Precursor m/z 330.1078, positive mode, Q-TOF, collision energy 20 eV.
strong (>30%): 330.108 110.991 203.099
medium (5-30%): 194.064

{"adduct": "[M+H]+", "candidate_formulas": "C17H16FN3OS (+2.2 ppm), C9H21ClN5O4P (-4.4 ppm), C13H16FN3O6 (-5.4 ppm), C10H13F2N9S (+6.9 ppm), C14H20FN3OS2 (-8.1 ppm); 59 CHNOPSFCl formulas within 10 ppm", "formula": "C17H16FN3OS", "smiles": "N#Cc1ccc(N2CCC(NC(=O)c3ccsc3)CC2)c(F)c1"}
